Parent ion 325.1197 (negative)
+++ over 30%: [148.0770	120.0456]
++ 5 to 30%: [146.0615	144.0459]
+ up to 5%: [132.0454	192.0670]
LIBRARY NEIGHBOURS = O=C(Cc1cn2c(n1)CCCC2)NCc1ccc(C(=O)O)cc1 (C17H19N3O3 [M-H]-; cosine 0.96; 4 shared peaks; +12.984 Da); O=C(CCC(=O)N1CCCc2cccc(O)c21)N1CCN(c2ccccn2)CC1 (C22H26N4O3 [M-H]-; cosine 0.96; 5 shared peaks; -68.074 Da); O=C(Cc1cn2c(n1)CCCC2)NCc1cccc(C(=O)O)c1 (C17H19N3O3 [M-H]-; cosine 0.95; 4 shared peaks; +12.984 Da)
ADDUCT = [M-H]-
FORMULA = C18H18N2O4
FRAGMENTS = 148.0770 C9H10NO-; 146.0615 C9H8NO-; 144.0459 C9H6NO-; 132.0454 C8H6NO-; 120.0456 C7H6NO-
RDBE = 11
SMILES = NC(=O)c1cccc(COC(=O)c2cc3c([nH]c2=O)CCCC3)c1
INSTRUMENT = Bruker timsTOF Pro 2
COLLISION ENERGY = 60 eV
CCS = 180.3
